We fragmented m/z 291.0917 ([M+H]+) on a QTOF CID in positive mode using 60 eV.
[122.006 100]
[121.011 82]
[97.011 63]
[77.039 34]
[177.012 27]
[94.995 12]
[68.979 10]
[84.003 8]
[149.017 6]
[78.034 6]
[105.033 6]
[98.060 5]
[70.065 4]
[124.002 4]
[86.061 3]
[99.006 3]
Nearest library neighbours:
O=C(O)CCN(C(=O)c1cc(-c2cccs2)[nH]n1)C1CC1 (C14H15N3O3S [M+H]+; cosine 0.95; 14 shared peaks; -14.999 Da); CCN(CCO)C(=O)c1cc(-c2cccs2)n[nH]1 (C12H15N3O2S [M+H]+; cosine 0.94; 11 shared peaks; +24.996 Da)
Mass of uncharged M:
290.0837
Possible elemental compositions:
C10H15FN4O3S (-1.6 ppm), C13H14N4O2S (+2.3 ppm), C6H17ClFN6O2P (+7.3 ppm), C14H15N2O3P (+8.3 ppm), C7H19ClN4O4S (+9.9 ppm); 47 CHNOPSFCl formulas within 10 ppm
Neutral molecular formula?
C13H14N4O2S
Product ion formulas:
177.012 C8H5N2OS+, 149.017 C7H5N2S+, 84.003 C4H4S+
Which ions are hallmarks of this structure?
70.065 = pyrrolinium (proline/pyrrolidine immonium)
Can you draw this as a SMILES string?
NC(=O)C1CCN(C(=O)c2cc(-c3cccs3)[nH]n2)C1
